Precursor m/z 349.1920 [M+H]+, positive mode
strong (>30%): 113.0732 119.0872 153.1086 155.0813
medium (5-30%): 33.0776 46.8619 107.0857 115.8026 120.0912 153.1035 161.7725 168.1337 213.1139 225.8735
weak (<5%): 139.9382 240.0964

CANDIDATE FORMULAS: C19H25FN2O3 (-0.6 ppm), C10H27F2N6O3P (-0.9 ppm), C14H25F5N2O2 (+3.2 ppm), C18H30ClFO3 (-5.8 ppm); 40 CHNOPSFCl formulas within 10 ppm
FORMULA: C19H25FN2O3
PRECURSOR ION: C19H26FN2O3+
FRAGMENTS: 213.1139 C14H15NO+, 155.0813 C7H11N2O2+, 153.1086 C10H14F+, 107.0857 C8H11+
SMILES: C1(=O)CC(N(C(=O)CC23CC4CC(CC(F)(C4)C2)C3)C2CC2)C(=O)N1
INSTRUMENT: Bruker timsTOF Pro 2
COLLISION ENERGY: 40 eV
CCS: 196.5
